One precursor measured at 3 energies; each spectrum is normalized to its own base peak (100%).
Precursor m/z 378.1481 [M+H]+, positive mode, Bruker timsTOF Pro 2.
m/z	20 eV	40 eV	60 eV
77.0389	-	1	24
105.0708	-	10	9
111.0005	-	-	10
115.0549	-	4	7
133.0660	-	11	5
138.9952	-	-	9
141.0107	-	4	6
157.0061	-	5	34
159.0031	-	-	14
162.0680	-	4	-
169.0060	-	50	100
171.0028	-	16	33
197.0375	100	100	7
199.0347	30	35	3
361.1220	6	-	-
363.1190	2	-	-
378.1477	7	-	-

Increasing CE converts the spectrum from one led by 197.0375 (C10H10ClO2+) to one led by 169.0060 (C8H6ClO2+).
- Assign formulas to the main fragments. 197.0375 C10H10ClO2+; 169.0060 C8H6ClO2+; 157.0061 C7H6ClO2+; 133.0660 C9H9O+; 111.0005 C6H4Cl+; 77.0389 C6H5+
- Formula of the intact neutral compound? C20H24ClNO4
- Structure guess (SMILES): COc1ccc(CCNCc2cc(Cl)c3c(c2)OCCCO3)cc1OC
